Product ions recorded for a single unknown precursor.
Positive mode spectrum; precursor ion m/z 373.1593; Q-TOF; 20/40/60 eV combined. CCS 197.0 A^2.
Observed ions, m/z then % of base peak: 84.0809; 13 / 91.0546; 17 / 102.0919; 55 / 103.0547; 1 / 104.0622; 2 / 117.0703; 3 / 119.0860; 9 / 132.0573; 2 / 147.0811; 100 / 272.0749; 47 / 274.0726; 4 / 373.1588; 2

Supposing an [M+H]+ ion, M works out to 373.1593 - 1.0073 = 372.1520 Da.
92 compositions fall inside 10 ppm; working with C20H24N2O3S (+3.4 ppm; RDBE 10).
The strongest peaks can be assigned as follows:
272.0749 C15H14NO2S+, loss of C5H11NO
147.0811 C10H11O+, loss of C10H14N2O2S
119.0860 C9H11+, loss of C11H14N2O3S
102.0919 C5H12NO+, loss of C15H13NO2S
91.0546 C7H7+, loss of C13H18N2O3S; benzyl/tropylium
84.0809 C5H10N+, loss of C15H15NO3S; tetrahydropyridinium (piperidine type)
Fragment-to-structure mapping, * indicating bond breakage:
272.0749 *C(=O)c1ccsc1NC(=O)c1ccc(C(C)C)cc1
147.0811 *C(=O)c1ccc(C(C)C)cc1
119.0860 *c1ccc(C(C)C)cc1
102.0919 *N1CCC(O)CC1
Verdict: CC(C)c1ccc(C(=O)Nc2sccc2C(=O)N2CCC(O)CC2)cc1 (formula C20H24N2O3S).
